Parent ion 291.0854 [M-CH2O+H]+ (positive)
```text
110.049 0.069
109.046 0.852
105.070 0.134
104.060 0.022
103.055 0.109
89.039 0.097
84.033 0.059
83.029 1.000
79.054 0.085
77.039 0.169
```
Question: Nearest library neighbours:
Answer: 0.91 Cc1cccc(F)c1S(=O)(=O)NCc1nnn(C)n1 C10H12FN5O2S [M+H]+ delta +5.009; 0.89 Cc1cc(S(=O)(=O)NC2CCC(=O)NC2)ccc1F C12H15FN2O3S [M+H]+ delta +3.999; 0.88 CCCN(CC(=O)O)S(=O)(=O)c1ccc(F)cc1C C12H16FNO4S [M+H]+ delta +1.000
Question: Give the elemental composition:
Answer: C17H17FO3S
Question: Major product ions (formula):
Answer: 109.046 C7H6F+, 105.070 C8H9+, 83.029 C5H4F+, 79.054 C6H7+, 77.039 C6H5+
Question: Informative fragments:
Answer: 109.046 = fluorobenzyl; 77.039 = phenyl
Question: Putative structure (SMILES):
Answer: O=S(CCc1ccccc1)Cc1cc(F)cc2c1OCOC2
Question: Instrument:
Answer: Bruker timsTOF Pro 2
Question: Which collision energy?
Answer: 60 eV
Question: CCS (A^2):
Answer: 156.3
